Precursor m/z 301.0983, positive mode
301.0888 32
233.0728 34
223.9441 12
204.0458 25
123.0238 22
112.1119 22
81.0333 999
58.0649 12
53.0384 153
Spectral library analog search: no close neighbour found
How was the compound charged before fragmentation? [M+H]+
Calc. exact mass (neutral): 300.0910
Assigned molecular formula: C16H13FN2O3
Enter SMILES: O=C(Cc1cc(-c2ccc(F)cc2)on1)NCc1ccco1
MS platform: Orbitrap ID-X
Collision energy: NCE 15/20/60 merged
